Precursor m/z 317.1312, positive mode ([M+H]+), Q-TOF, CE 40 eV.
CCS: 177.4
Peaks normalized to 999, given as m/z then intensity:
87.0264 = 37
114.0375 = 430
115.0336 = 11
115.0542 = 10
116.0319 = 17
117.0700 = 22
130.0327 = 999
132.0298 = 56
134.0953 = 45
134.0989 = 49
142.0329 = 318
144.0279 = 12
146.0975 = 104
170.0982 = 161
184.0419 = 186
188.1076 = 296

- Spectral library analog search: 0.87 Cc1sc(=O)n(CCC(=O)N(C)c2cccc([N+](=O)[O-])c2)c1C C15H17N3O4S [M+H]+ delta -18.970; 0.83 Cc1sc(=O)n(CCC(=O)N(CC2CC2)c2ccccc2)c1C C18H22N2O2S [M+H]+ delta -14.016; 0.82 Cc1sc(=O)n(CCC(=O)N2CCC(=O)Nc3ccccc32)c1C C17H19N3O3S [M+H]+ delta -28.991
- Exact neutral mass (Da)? 316.1245
- MolecularFormula: C17H20N2O2S
- Formula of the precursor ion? C17H21N2O2S+
- In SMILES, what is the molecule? Cc1sc(=O)n(CCC(=O)Nc2ccc3c(c2)CCC3)c1C
